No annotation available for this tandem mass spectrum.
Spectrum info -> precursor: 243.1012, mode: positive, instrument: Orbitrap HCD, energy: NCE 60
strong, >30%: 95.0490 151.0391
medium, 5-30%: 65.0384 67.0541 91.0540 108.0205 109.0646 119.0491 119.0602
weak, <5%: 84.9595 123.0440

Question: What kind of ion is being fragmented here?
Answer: [M+H]+
Question: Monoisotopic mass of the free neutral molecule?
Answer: 242.0943
Question: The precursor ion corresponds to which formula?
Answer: C15H15O3+
Question: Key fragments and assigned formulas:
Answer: 151.0391 C8H7O3+, 119.0491 C8H7O+, 109.0646 C7H9O+, 95.0490 C6H7O+, 91.0540 C7H7+
Question: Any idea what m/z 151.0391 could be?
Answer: C8H7O3+
Question: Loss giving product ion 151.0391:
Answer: C7H8
Question: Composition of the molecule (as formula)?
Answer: C15H14O3
Question: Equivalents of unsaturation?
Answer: 9
Question: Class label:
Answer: Benzene and substituted derivatives / Benzophenones
Question: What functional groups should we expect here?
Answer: ketone, phenol, methoxy, benzene ring
Question: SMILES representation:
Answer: COc1ccc(C(=O)c2ccc(C)cc2)c(O)c1
Question: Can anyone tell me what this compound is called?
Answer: Mexenone
